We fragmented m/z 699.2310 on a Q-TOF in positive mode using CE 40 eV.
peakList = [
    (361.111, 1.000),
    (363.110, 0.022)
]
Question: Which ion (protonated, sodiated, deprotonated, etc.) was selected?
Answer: [2M+Na]+
Question: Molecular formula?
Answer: C18H18N4OS
Question: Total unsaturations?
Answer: 12
